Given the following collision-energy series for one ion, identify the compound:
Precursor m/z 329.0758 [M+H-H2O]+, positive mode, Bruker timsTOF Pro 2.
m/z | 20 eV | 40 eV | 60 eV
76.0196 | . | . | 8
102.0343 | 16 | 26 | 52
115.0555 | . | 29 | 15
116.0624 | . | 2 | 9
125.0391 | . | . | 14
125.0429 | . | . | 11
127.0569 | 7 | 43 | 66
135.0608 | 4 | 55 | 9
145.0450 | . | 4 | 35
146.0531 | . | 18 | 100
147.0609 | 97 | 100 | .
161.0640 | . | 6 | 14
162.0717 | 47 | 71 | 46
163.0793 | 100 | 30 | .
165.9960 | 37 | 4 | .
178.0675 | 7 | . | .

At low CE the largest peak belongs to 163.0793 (C10H10FN+); by high CE, 146.0531 (C10H7F+) is largest.
- Fragment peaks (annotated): 165.9960 C7H4NO2S+; 163.0793 C10H10FN+; 162.0717 C10H9FN+; 147.0609 C10H8F+; 146.0531 C10H7F+; 145.0450 C10H6F+; 135.0608 C9H8F+; 102.0343 C7H4N+
- Formula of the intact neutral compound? C17H15FN2O3S
- Annotation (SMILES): N#Cc1ccc(S(=O)(=O)N2CC(O)CC2c2ccc(F)cc2)cc1
- Assigned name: 4-{[2-(4-fluorophenyl)-4-hydroxypyrrolidin-1-yl]sulfonyl}benzonitrile
